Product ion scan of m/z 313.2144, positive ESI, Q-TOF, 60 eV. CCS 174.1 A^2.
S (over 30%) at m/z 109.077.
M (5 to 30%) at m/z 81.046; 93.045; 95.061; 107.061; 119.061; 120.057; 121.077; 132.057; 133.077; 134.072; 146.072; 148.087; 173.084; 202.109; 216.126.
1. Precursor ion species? [M+H]+
2. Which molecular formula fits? C17H24N6
3. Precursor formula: C17H25N6+
4. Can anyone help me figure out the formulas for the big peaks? 216.126 C11H14N5+, 173.084 C9H9N4+, 146.072 C8H8N3+, 109.077 C6H9N2+, 81.046 C4H5N2+
5. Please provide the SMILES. Cc1cc(C)n(-c2cncc(N3CCN(CC4CC4)CC3)n2)n1
